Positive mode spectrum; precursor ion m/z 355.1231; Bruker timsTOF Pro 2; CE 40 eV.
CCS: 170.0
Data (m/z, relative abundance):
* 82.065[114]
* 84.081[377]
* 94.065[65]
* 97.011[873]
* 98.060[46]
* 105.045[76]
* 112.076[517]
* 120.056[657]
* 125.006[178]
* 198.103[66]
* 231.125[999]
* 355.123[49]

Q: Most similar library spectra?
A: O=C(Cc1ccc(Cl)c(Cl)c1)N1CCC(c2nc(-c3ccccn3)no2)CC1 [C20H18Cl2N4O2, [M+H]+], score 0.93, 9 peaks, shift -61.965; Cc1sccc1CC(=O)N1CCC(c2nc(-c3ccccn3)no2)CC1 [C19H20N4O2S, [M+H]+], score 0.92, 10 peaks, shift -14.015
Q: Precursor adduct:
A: [M+H]+
Q: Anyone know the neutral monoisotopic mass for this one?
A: 354.1150
Q: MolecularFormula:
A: C18H18N4O2S
Q: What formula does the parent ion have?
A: C18H19N4O2S+
Q: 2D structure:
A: O=C(Cc1ccsc1)N1CCC(c2nc(-c3ccccn3)no2)CC1
